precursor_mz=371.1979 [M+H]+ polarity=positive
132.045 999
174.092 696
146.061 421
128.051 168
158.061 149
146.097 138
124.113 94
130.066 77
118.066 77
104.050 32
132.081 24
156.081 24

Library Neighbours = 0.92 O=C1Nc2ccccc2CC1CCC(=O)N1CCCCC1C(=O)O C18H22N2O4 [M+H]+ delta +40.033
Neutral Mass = 370.1893
Formula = C21H26N2O4
Groups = carboxylic acid; amide; lactam; benzene ring; pyrrolidine
Smiles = O=C1Nc2ccccc2CC1CCC(=O)N1C(C(=O)O)CC2CCCCC21
Instrument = Bruker timsTOF Pro 2
Collision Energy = 60 eV
Ccs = 190.1
